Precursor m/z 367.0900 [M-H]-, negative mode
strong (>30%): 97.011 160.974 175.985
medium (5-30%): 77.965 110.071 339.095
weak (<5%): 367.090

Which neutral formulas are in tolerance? C15H20N4O3S2 (-1.1 ppm), C10H12F4N8O3 (+1.2 ppm), C12H18F2N4O5S (+1.8 ppm), C16H21N2O4PS (+3.6 ppm), C14H23Cl2FN4S (-8.6 ppm); 140 CHNOPSFCl formulas within 10 ppm. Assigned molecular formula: C15H20N4O3S2. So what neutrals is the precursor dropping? CO (carbon monoxide) to 339.095. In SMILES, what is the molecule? Cc1cc(N2CCCC(NS(=O)(=O)c3ccc(C)s3)C2=O)n(C)n1. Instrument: Bruker timsTOF Pro 2. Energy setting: 40 eV. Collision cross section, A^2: 187.2.
